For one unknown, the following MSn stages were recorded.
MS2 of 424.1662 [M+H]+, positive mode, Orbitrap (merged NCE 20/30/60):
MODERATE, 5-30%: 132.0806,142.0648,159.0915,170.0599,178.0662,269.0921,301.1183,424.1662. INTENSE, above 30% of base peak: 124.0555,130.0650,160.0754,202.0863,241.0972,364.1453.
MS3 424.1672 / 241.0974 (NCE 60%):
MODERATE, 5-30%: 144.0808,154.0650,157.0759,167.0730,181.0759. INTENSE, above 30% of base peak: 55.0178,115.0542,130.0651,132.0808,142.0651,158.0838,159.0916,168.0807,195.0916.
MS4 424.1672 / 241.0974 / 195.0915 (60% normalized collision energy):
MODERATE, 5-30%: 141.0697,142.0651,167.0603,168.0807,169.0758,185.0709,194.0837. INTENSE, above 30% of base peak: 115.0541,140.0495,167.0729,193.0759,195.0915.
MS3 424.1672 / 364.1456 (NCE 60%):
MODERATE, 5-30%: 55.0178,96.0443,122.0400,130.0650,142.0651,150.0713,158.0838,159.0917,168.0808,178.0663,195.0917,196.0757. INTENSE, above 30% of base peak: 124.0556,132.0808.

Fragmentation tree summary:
C23H23FN3O4+, minus C9H10FNO2 gives C14H13N2O2+, minus CH2O2 gives C13H11N2+
C23H23FN3O4+, minus C2H4O2 gives C21H19FN3O2+
formula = C23H22FN3O4
class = Organic acids and derivatives > Peptidomimetics > Hybrid peptides
name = EiM08-09419
smiles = COC(=O)C(Cc1c[nH]c2ccccc12)NC(=O)C1CC(=O)N(c2ccccc2F)C1
